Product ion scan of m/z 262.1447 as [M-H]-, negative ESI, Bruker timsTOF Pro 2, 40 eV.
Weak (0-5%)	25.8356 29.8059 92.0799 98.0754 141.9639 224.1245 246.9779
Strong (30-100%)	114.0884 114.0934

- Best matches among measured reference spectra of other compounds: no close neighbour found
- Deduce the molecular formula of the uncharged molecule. C15H21NO3
- Assigned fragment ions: 114.0934 C6H12NO-; 98.0754 C6H10O-
- Total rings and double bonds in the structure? 6
- Give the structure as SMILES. CC(C)(C)CC(=O)NCc1ccc(CC(=O)O)cc1
